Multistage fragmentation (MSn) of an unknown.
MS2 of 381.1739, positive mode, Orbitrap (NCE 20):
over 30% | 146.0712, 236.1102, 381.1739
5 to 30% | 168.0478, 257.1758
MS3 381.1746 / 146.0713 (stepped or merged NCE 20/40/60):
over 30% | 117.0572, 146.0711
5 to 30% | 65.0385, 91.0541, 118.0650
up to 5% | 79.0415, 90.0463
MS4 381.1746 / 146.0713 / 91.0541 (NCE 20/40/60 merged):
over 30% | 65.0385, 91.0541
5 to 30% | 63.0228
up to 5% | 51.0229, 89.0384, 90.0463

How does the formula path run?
C21H25N4OS+, minus C13H17NOS gives C8H8N3+, minus CHN3 gives C7H7+
Precursor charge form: [M+H]+. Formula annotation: C21H24N4OS. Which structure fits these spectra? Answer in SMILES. O=C(Cc1cccs1)N(CCn1ccc(-c2ccncc2)n1)C1CCCC1.
